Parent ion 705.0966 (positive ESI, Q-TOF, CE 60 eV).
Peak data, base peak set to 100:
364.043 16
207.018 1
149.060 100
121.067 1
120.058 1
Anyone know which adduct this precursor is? [2M+Na]+. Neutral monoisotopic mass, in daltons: 341.0533. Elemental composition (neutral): C15H13F2NO4S. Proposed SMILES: O=S(=O)(NCc1ccc2c(c1)OCCO2)c1c(F)cccc1F.
